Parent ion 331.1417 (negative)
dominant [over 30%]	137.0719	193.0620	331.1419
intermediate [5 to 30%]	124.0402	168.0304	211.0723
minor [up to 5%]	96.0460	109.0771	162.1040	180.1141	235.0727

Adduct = [M-H]-
Candidate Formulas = C16H20N4O4 (+1.6 ppm), C14H28ClF2O2P (+1.9 ppm), C15H24O8 (+5.6 ppm); 48 CHNOPSFCl formulas within 10 ppm
Formula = C16H20N4O4
Name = methyl 5-[3-(3,5-dimethyl-1H-pyrazol-4-yl)morpholine-4-carbonyl]-1H-pyrrole-2-carboxylate
Smiles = COC(=O)c1ccc(C(=O)N2CCOCC2c2c(C)n[nH]c2C)[nH]1
Instrument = Bruker timsTOF Pro 2
Collision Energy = 20 eV
Ccs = 179.5
